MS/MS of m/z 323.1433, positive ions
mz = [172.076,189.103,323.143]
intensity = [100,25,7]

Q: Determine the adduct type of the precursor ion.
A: [M+H]+
Q: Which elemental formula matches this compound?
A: C16H22N2O3S
Q: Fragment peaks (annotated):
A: 189.103 C11H13N2O+, 172.076 C11H10NO+
Q: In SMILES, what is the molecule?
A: CC(C)(CS(C)(=O)=O)NC(=O)c1ccc(C(C)(C)C#N)cc1
Q: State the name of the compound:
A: 4-(1-cyano-1-methylethyl)-N-(1-methanesulfonyl-2-methylpropan-2-yl)benzamide
Q: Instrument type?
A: Bruker timsTOF Pro 2
Q: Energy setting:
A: 20 eV
Q: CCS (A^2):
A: 184.0
